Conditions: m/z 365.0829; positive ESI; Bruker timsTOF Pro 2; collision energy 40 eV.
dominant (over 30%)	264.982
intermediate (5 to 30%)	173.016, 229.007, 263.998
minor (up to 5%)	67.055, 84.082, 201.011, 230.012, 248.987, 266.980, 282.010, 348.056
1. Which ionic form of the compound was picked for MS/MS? [M+H]+
2. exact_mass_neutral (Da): 364.0745
3. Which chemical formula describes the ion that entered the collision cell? C18H19Cl2N2O2+
4. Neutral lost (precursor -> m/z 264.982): C5H12N2
5. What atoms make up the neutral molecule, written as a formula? C18H18Cl2N2O2
6. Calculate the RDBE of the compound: 10
7. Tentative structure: NCC(NC(=O)c1c(Cl)cccc1Oc1ccccc1Cl)C1CC1
